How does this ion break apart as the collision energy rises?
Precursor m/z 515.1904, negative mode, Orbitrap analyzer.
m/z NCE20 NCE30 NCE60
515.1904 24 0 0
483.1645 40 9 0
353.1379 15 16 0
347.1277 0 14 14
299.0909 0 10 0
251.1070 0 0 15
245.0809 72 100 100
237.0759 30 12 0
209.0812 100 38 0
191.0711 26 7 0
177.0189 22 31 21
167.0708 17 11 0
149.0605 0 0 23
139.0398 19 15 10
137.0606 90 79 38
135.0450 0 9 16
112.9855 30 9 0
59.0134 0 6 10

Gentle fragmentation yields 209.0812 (C11H13O4-) as the main ion, while stronger fragmentation makes 245.0809 (C14H13O4-) the main ion.
adduct: [M-H]-
fragments: 483.1645 C26H27O9-, 353.1379 C21H21O5-, 347.1277 C22H19O4-, 299.0909 C17H15O5-, 251.1070 C17H15O2-, 245.0809 C14H13O4-, 237.0759 C12H13O5-, 209.0812 C11H13O4-
formula: C27H32O10
np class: Terpenoids / Triterpenoids
smiles: COC(=O)C(O)C1C2(C)CC3(O)C(C(=O)C2O)C24OC25CC(=O)OC(c2ccoc2)C5(C)CCC4C13C
